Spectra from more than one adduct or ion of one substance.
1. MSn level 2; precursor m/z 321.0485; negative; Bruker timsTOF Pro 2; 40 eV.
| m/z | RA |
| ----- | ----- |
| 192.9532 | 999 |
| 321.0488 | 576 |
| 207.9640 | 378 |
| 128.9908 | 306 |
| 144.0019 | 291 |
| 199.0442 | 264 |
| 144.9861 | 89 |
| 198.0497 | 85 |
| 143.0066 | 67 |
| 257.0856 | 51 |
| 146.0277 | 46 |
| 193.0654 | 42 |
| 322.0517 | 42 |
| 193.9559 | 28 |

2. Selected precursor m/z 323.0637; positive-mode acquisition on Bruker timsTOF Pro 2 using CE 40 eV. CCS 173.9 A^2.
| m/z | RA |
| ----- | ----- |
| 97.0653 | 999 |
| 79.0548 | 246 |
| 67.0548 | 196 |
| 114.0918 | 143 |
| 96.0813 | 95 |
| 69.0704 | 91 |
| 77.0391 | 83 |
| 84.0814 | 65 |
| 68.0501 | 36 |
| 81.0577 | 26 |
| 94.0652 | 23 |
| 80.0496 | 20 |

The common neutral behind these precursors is 322.0558 from 321.0485 as [M-H]-; 322.0564 from 323.0637 as [M+H]+.
Question: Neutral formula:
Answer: C12H16ClFN2O3S
Question: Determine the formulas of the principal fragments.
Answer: from the [M+H]+ precursor, 114.0918 C6H12NO+, 97.0653 C6H9O+, 96.0813 C6H10N+, 69.0704 C5H9+, 67.0548 C5H7+
Question: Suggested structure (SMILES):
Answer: NCC1(NS(=O)(=O)c2cc(F)cc(Cl)c2)CCOCC1
